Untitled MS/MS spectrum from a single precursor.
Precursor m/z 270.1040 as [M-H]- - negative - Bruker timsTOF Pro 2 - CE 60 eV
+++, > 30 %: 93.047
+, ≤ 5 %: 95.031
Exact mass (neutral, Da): 271.1121. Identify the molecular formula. C15H14FN3O. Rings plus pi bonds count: 10. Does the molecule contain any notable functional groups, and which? urea, benzene ring, pyridine, aryl fluoride. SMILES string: O=C(Nc1ccncc1)NC1CC1c1ccc(F)cc1. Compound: 3-[(1R,2S)-2-(4-fluorophenyl)cyclopropyl]-1-(pyridin-4-yl)urea.
